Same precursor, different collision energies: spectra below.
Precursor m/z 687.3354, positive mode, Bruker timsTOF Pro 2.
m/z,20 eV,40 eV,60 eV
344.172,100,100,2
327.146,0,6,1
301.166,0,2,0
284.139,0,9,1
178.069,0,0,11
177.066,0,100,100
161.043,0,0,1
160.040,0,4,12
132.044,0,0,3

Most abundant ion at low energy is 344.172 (C17H22N5O3+); at high energy it is 177.066 (C9H9N2O2+).
Adduct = [2M+H]+
Fragments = 344.172 C17H22N5O3+; 177.066 C9H9N2O2+; 160.040 C9H6NO2+
Formula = C17H21N5O3
Smiles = Cc1noc(C2CCN(C(=O)c3ccc(CNC(N)=O)cc3)CC2)n1
